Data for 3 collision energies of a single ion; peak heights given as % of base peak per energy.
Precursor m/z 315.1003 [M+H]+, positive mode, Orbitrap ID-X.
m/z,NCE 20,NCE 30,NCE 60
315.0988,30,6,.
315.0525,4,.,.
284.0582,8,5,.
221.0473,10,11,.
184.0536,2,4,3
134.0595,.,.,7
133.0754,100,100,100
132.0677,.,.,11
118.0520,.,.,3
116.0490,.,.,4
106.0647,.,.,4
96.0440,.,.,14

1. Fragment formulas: 96.0440 C5H6NO+
2. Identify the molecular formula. C13H18N2O5S
3. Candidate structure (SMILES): Cc1cc(=O)c(OCC(=O)NCC2CCS(=O)(=O)C2)c[nH]1
